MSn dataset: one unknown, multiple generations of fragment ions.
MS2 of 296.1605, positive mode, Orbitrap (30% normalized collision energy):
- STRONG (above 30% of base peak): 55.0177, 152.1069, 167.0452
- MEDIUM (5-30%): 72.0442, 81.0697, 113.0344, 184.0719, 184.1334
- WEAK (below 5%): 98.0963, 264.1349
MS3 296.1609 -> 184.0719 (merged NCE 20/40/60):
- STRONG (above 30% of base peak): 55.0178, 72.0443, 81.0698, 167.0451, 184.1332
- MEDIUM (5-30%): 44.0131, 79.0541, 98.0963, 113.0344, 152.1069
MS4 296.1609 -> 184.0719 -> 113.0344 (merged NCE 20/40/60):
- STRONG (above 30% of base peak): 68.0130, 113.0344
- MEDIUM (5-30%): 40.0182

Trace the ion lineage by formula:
C14H22N3O4+ -(C7H12O)-> C7H10N3O3+ -(C3H5NO)-> C4H5N2O2+
What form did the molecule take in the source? [M+H]+. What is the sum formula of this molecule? C14H21N3O4. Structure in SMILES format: COC1CCCC(NC(=O)CCn2cc[nH]c(=O)c2=O)C1.
